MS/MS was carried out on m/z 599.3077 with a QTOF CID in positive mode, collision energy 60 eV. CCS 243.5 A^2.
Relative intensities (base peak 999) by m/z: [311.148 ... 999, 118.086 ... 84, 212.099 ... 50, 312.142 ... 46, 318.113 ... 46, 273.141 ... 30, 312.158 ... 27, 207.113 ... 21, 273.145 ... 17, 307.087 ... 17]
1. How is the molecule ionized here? [2M+Na]+
2. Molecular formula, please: C15H20N4O2
3. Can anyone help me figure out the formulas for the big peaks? 311.148 C15H20N4NaO2+
4. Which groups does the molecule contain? amide, piperidine, pyrazole
5. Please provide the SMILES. n1cc(C)cn1CC1CCCCN1C(=O)c1cc(C)no1
